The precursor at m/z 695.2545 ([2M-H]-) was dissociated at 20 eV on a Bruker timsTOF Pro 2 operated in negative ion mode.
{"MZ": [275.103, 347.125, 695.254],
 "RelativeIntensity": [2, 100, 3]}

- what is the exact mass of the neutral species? 348.1321
- Provide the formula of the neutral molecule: C17H20N2O6
- Any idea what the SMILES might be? O=C(O)CCN(C(=O)c1ccc2c(c1)OCC(=O)N2)C1CCOCC1
- Identity: 3-[N-(oxan-4-yl)-1-(3-oxo-3,4-dihydro-2H-1,4-benzoxazin-7-yl)formamido]propanoic acid
